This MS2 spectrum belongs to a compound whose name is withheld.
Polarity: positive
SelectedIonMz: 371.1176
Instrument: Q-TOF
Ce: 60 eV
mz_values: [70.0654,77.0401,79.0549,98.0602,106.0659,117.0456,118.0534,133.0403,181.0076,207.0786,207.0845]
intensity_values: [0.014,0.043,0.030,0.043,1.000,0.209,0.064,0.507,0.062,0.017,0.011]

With [M+H]+ as the ion type, we get M = 371.1176 - 1.0073 = 370.1103.
Entry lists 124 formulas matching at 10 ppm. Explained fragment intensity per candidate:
C16H12F2N8O +0.3 ppm, 100%
C18H15F5N2O -0.4 ppm, 100%
C11H18N10OS2 -0.9 ppm, 100%
C18H18N4O3S +1.0 ppm, 100%
C13H13F3N8O2 -2.8 ppm, 100%
Fragment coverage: C18H18N4O3S equals C16H12F2N8O. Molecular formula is C18H18N4O3S (+1.0 ppm, RDBE 12).
Peak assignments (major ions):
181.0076 C7H5N2O2S+, loss of C11H14N2O
118.0534 C7H6N2+, loss of C11H13N2O3S
117.0456 C7H5N2+, loss of C11H14N2O3S
106.0659 C7H8N+, loss of C11H11N3O3S
77.0401 C6H5+, loss of C12H14N4O3S; phenyl
Observed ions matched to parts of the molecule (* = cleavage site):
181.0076 *S(=O)(=O)c1c[nH]c2ncccc12
118.0534 *c1c[nH]c2ncccc12
117.0456 *c1c[nH]c2ncccc12
106.0659 *Cc1ccc(N*)cc1
This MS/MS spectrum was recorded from O=C1CCCN1Cc1ccc(NS(=O)(=O)c2c[nH]c3ncccc23)cc1, which has the formula C18H18N4O3S.
